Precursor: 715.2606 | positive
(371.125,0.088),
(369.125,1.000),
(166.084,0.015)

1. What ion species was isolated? [2M+Na]+
2. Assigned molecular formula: C18H22N2O3S
3. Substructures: ester; methoxy; urea; benzene ring; piperidine; thiophene
4. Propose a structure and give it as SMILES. COC(=O)C1CCN(C(=O)NCCc2csc3ccccc23)CC1
5. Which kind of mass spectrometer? Bruker timsTOF Pro 2
6. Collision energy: 20/40/60 eV combined
7. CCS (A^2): 251.6
